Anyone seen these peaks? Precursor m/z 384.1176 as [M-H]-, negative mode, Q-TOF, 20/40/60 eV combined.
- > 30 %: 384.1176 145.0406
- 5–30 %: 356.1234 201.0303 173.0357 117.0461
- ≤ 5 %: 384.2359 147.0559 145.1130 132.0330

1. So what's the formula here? C17H18F3N3O4
2. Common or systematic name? 1-{2-[2-methyl-6-(2,2,2-trifluoroethyl)morpholin-4-yl]-2-oxoethyl}-1,2,3,4-tetrahydroquinoxaline-2,3-dione
3. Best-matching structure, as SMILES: FC(F)(F)CC1CN(C(=O)Cn2c(=O)c(=O)[nH]c3ccccc32)CC(C)O1
